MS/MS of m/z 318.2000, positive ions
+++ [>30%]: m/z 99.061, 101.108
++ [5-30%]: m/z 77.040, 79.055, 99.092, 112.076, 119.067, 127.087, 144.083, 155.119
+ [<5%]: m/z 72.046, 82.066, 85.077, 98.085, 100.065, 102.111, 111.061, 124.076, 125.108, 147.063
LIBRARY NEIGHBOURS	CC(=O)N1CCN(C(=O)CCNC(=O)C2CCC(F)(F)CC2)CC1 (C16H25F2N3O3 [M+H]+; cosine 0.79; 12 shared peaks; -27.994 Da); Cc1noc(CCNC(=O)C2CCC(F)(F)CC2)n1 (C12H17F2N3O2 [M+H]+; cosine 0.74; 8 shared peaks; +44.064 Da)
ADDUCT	[M+H]+
FORMULA	C15H25F2N3O2
FRAGMENTS	155.119 C8H15N2O+; 144.083 C7H11FNO+; 127.087 C6H11N2O+; 119.067 C6H9F2+; 112.076 C6H10NO+; 101.108 C5H13N2+; 99.092 C5H11N2+; 99.061 C6H8F+
SMILES	CN1CCN(C(=O)CCNC(=O)C2CCCC(F)(F)C2)CC1
NAME	3,3-difluoro-N-[3-(4-methylpiperazin-1-yl)-3-oxopropyl]cyclohexane-1-carboxamide
INSTRUMENT	Bruker timsTOF Pro 2
COLLISION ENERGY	60 eV
